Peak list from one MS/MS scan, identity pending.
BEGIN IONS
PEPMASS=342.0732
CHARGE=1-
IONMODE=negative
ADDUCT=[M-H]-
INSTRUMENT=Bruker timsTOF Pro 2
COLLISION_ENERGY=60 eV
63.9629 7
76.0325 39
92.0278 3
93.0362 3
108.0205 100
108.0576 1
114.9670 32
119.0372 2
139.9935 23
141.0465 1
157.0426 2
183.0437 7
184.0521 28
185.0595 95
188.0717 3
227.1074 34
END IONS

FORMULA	C14H15F2N3O3S
SMILES	CC(C)n1nccc1NC(=O)c1ccc(S(=O)(=O)C(F)F)cc1
